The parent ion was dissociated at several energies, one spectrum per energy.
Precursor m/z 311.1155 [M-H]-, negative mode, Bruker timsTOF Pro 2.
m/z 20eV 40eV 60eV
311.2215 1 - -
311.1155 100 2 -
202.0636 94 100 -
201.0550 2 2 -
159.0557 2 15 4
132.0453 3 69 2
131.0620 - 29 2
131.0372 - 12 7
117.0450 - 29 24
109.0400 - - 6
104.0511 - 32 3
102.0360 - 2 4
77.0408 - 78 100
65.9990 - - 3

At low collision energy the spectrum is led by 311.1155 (C16H15N4O3-); at high energy, 77.0408 (C6H5-) takes over.
Q: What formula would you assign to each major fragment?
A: 202.0636 C10H8N3O2-, 159.0557 C9H7N2O-, 131.0620 C8H7N2-, 77.0408 C6H5-
Q: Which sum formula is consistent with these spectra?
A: C16H16N4O3
Q: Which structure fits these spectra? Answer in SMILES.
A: Cc1noc(C)c1CNC(=O)c1nn(-c2ccccc2)cc1O
